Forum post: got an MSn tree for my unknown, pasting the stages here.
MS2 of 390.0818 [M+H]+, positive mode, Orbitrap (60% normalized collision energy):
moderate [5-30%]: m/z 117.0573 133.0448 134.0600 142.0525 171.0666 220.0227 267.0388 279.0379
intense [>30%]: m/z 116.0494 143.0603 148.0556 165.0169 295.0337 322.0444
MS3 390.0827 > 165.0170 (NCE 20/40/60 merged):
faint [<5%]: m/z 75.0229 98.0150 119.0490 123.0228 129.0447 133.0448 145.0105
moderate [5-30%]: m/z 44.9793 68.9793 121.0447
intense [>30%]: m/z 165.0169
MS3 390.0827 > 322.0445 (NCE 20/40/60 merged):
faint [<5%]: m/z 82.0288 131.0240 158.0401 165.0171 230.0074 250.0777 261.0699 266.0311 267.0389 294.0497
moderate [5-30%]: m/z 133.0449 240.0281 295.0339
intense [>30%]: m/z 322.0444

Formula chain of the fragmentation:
C20H13FN5OS+ -(C3H4N2)-> C17H9FN3OS+
Which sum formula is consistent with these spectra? C20H12FN5OS
Deduced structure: c1(-c2ccc(F)cc2)cc2nc(-c3ccnc(-n4cccn4)c3)[nH]c(=O)c2s1
